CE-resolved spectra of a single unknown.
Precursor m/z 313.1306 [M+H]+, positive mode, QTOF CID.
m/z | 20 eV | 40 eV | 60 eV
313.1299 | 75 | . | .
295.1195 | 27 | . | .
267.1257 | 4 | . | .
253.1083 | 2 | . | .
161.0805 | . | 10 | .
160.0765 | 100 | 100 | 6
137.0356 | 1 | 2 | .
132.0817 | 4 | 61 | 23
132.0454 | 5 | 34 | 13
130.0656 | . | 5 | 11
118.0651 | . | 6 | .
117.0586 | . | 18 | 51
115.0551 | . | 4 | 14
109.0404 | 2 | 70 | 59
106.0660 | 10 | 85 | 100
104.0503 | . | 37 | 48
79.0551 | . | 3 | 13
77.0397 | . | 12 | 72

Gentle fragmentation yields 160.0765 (C10H10NO+) as the main ion, while stronger fragmentation makes 106.0660 (C7H8N+) the main ion.
1. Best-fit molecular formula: C16H16N4O3
2. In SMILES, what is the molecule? COc1cncc(C(=O)NC2CCN(c3ccccc3)C2=O)n1
